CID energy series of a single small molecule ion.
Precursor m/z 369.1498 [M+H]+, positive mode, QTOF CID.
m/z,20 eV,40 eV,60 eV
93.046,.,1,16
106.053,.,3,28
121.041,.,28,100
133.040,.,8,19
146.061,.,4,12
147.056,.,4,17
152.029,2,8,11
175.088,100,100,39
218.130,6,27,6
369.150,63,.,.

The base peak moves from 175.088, C10H11N2O+, at the lowest energy to 121.041, C6H5N2O+, at the highest.
Assign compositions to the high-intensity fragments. 218.130 C12H16N3O+; 175.088 C10H11N2O+; 152.029 C6H6N3S+; 147.056 C8H7N2O+; 146.061 C9H8NO+; 133.040 C7H5N2O+; 121.041 C6H5N2O+; 106.053 C6H6N2+. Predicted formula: C18H20N6OS. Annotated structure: n1cnc2sccc2c1NCCNC(=O)c1ccc(NCC2CC2)nc1.
